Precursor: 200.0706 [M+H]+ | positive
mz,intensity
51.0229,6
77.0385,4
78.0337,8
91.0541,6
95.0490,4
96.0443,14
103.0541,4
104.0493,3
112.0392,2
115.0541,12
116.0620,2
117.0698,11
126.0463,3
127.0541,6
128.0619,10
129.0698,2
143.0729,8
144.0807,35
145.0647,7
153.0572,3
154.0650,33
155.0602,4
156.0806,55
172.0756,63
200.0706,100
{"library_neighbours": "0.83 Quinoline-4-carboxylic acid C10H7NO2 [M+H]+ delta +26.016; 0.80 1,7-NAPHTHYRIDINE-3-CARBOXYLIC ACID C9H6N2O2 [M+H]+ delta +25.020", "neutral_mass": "199.0633", "formula": "C12H9NO2", "fragments": "172.0756 C11H10NO+; 156.0806 C11H10N+; 154.0650 C11H8N+; 96.0443 C5H6NO+; 78.0337 C5H4N+", "diagnostic_ions": "77.0385 = phenyl", "smiles": "O=C(O)c1ccncc1-c1ccccc1", "name": "3-Phenylisonicotinic acid", "instrument": "Orbitrap ID-X, MSn scans merged into one pseudo-MS2", "collision_energy": "NCE 20/40/45/60 merged"}
